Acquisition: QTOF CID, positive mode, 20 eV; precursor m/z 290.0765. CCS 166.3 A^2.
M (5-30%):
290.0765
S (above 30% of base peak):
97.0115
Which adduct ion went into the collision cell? [M+H]+
What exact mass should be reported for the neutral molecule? 289.0685
MolecularFormula: C14H12FN3OS
Calculated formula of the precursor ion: C14H13FN3OS+
Functional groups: benzene ring; thiophene; aryl fluoride
Please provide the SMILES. N(Cc1ccsc1)c1nnc(Cc2ccccc2F)o1
